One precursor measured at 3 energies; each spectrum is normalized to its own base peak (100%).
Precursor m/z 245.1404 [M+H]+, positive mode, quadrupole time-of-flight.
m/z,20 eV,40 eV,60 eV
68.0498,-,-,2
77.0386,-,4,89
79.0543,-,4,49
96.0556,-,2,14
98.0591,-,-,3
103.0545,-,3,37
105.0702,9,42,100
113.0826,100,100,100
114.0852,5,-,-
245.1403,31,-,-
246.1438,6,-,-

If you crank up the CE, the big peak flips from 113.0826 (C4H9N4+) to 105.0702 (C8H9+).
Question: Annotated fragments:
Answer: 113.0826 C4H9N4+; 105.0702 C8H9+; 103.0545 C8H7+; 96.0556 C4H6N3+; 79.0543 C6H7+; 77.0386 C6H5+
Question: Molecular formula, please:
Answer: C13H16N4O
Question: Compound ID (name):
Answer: N-(4,5-dimethyl-4H-1,2,4-triazol-3-yl)-2-(2-methylphenyl)acetamide
Question: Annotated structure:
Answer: Cc1ccccc1CC(=O)Nc1nnc(C)n1C
